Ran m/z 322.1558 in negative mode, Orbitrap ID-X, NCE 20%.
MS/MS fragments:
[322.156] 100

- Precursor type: [M-H]-
- Deduce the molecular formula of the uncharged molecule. C19H21N3O2
